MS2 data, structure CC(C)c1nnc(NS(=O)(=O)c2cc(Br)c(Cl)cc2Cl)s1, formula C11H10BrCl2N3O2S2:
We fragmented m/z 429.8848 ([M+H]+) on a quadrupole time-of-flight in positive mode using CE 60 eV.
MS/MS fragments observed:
- big peaks [over 30%]: 84.0686 / 128.0275 [C4H6N3S+] / 143.0513
- mid-size peaks [5 to 30%]: 69.0447 / 87.0264 / 100.0229 / 110.0702 / 115.0204 / 142.0447 [C5H8N3S+] / 143.9546 / 210.8725 / 222.8732
